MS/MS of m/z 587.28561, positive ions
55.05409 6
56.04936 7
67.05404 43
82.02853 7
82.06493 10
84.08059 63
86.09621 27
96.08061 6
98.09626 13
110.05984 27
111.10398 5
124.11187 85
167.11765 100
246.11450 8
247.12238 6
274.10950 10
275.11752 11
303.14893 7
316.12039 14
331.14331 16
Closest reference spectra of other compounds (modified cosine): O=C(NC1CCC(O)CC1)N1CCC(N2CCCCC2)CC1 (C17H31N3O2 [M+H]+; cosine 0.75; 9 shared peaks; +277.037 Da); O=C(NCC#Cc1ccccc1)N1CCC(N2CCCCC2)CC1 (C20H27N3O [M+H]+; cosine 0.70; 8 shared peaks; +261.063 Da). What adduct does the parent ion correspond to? [M+H]+. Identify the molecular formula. C33H38N4O6. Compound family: Camptothecins. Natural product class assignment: Alkaloids > Tryptophan alkaloids > Pyrroloquinoline alkaloids. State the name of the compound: irinotecan. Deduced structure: CCc1c2c(nc3ccc(OC(=O)N4CCC(N5CCCCC5)CC4)cc13)-c1cc3c(c(=O)n1C2)COC(=O)C3(O)CC. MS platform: Orbitrap ID-X. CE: 60% (normalized).
